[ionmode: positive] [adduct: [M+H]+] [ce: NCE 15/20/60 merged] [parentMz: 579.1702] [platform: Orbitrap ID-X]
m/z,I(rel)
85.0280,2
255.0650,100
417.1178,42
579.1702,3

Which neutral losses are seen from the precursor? C6H10O5 (an anhydrohexose) to 417.1178. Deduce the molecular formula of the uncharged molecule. C27H30O14. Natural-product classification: Shikimates and Phenylpropanoids; Flavonoids. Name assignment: Chrysin 7-O-beta-gentiobioside. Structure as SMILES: O=c1cc(-c2ccccc2)oc2cc(OC3OC(COC4OC(CO)C(O)C(O)C4O)C(O)C(O)C3O)cc(O)c12.
